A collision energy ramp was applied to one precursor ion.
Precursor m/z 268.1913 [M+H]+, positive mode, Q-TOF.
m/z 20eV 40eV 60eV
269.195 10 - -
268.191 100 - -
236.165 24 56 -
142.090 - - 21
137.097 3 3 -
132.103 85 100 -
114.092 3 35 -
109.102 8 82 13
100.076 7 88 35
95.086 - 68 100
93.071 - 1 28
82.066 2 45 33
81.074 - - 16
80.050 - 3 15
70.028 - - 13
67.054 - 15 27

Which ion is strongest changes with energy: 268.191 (C15H26NO3+) at the low end, 95.086 (C7H11+) at the high end.
Question: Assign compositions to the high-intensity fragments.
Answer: 236.165 C14H22NO2+; 132.103 C6H14NO2+; 114.092 C6H12NO+; 109.102 C8H13+; 100.076 C5H10NO+; 95.086 C7H11+; 93.071 C7H9+; 82.066 C5H8N+
Question: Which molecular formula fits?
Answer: C15H25NO3
Question: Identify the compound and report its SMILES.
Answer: C1C(O)CN(C(=O)CC2CC3CCC2C3)C1COC
Question: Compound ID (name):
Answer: 2-{bicyclo[2.2.1]heptan-2-yl}-1-[(2S,4R)-4-hydroxy-2-(methoxymethyl)pyrrolidin-1-yl]ethan-1-one
